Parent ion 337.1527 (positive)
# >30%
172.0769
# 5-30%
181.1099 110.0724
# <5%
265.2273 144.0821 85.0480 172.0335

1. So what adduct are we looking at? [M+Na]+
2. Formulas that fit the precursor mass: C10H24ClFN6O2 (+0.5 ppm), C18H22N2O3 (+1.4 ppm), C16H27O4P (-3.9 ppm), C16H21F3N2O (+9.2 ppm); 36 CHNOPSFCl formulas within 10 ppm
3. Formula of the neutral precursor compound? C18H22N2O3
4. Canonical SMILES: CCn1cc(C(=O)N(CC(C)C(=O)O)C2CC2)c2ccccc21
5. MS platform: Bruker timsTOF Pro 2
6. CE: 40 eV
7. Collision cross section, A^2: 184.4
